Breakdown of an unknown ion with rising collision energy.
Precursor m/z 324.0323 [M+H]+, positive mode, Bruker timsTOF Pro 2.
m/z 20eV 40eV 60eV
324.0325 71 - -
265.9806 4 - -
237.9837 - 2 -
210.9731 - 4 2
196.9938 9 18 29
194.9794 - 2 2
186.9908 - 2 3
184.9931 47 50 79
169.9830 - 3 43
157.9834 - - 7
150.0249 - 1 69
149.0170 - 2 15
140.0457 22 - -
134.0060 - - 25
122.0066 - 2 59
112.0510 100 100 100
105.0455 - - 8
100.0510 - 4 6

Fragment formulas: 196.9938 C8H6ClN2S+; 184.9931 C7H6ClN2S+; 169.9830 C7H5ClNS+; 150.0249 C7H6N2S+; 149.0170 C7H5N2S+; 140.0457 C5H6N3O2+; 134.0060 C7H4NS+; 112.0510 C4H6N3O+. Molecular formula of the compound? C12H10ClN5O2S. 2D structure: Cn1cnn(CC(=O)Nc2nc3c(Cl)cccc3s2)c1=O.
